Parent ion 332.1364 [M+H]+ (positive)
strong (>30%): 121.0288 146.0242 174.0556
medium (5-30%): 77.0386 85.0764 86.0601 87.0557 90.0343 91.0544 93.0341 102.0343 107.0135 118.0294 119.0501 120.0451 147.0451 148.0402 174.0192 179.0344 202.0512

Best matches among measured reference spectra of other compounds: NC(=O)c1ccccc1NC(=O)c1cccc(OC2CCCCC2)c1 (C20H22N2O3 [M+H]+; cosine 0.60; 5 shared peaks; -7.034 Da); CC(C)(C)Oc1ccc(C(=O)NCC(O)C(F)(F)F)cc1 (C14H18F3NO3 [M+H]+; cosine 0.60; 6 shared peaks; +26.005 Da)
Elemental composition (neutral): C15H17N5O4
From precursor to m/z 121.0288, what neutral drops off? C8H13N5O2
What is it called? N-(2-{[1-(2,3-dihydro-1,4-benzodioxin-6-yl)-1H-1,2,3-triazol-4-yl]formamido}ethyl)acetamide
Any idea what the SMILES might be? CC(=O)NCCNC(=O)c1cn(-c2ccc3c(c2)OCCO3)nn1
Instrument: Bruker timsTOF Pro 2
CE: 60 eV
Collision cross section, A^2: 181.2
